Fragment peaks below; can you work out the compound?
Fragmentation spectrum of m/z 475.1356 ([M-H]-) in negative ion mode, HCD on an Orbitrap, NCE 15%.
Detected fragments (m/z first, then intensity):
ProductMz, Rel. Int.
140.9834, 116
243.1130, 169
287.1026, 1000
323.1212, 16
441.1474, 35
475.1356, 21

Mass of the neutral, [M-H]- basis: 475.1356 + 1.0073 = 476.1429 Da
Mass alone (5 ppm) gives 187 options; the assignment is C23H28N2O5S2, error -2.3 ppm, RDBE 11.
Candidate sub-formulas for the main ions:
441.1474 C23H25N2O5S-, loss of hydrogen sulfide (H2S)
287.1026 C15H15N2O4-, loss of C8H12OS2
243.1130 C14H15N2O2-, loss of C9H12O3S2
140.9834 C6H5S2-, loss of C17H22N2O5
Compound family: Amino acids, peptides, and analogues
This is Temocapril (C23H28N2O5S2): C(=O)(O)CN1CC(c2cccs2)SCC(NC(CCc2ccccc2)C(=O)OCC)C1=O
